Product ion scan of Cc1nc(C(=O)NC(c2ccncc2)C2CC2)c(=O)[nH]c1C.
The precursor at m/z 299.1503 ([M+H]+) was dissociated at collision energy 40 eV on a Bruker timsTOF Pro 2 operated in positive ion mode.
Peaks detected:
80.050 54
123.056 55
130.066 78
132.080 97
147.093 100
148.100 96
149.108 63
175.087 63
